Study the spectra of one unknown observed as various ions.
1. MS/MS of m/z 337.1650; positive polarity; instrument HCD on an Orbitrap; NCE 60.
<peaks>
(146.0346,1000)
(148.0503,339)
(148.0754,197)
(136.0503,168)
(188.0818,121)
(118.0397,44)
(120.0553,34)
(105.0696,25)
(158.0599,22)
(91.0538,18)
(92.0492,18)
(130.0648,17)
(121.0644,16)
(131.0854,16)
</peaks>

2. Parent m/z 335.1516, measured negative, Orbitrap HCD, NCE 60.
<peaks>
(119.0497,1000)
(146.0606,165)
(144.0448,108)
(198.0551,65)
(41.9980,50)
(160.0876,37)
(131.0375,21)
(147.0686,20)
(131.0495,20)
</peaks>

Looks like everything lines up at 336.1577 from 337.1650 as [M+H]+, 336.1589 from 335.1516 as [M-H]- neutral.
- what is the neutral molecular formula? C19H20N4O2
- Which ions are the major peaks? from the [M+H]+ precursor, 188.0818 C10H10N3O+, 148.0754 C9H10NO+, 148.0503 C7H6N3O+, 146.0346 C7H4N3O+, 118.0397 C6H4N3+
- Identify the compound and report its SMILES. CC(C)n1ncc2cc(C(=O)N3CCc4ccc(O)cc4C3)cnc21
